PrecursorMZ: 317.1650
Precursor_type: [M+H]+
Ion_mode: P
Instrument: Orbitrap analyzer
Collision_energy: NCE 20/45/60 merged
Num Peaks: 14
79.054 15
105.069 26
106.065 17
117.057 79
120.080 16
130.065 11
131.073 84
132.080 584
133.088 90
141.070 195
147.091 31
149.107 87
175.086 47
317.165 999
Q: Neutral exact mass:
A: 316.1576
Q: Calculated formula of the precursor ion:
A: C21H21N2O+
Q: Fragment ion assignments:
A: 149.107 C9H13N2+, 141.070 C11H9+, 133.088 C9H11N+, 132.080 C9H10N+, 131.073 C9H9N+
Q: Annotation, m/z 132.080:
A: C9H10N+
Q: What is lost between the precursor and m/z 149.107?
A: C12H8O
Q: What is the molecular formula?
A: C21H20N2O
Q: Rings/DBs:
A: 13
Q: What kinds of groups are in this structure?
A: amide; benzene ring; pyridine
Q: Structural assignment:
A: O=C(Cc1cccc2ccccc12)NCc1ccc(C2CC2)nc1
